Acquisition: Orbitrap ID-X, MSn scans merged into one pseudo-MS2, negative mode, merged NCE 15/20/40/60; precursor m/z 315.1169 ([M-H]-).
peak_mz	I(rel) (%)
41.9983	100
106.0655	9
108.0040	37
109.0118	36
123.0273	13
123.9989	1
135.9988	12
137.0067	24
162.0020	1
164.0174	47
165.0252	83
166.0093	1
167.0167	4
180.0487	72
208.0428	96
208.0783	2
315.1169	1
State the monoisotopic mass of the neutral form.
316.1245
Possible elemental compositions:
C14H24ClF3S (+0.8 ppm), C17H20N2O2S (-1.2 ppm), C12H20F4N2OS (+2.9 ppm); 26 CHNOPSFCl formulas within 5 ppm
What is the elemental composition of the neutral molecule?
C17H20N2O2S
Assign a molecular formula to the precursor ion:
C17H19N2O2S-
Assign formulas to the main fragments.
208.0428 C10H10NO2S-; 180.0487 C9H10NOS-; 165.0252 C8H7NOS-; 164.0174 C8H6NOS-; 137.0067 C7H5OS-; 109.0118 C6H5S-; 108.0040 C6H4S-; 41.9983 CNO-
What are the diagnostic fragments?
41.9983 = cyanate
Compound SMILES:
N(CC(O)c1ccc(SC)cc1)C(=O)Nc1ccccc1C
